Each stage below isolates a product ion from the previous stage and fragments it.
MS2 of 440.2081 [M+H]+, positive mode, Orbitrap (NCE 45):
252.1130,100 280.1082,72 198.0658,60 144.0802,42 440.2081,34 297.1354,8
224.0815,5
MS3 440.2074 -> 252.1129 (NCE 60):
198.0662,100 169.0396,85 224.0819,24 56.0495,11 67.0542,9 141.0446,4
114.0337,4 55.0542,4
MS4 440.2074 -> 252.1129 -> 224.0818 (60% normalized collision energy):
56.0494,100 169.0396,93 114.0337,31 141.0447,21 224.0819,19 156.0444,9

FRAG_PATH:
C26H26N5O2+ -(C11H12N2O)-> C15H14N3O+ -(C2H4)-> C13H10N3O+
Which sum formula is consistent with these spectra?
C26H25N5O2
Molecular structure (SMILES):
O=C(NCCc1c[nH]c2ccccc12)C1CCN(c2ncnc3c2oc2ccccc23)CC1
